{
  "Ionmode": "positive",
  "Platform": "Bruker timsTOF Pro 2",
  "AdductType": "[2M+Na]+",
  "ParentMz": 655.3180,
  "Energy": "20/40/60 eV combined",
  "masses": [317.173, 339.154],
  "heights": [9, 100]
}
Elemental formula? C15H20N6O2.
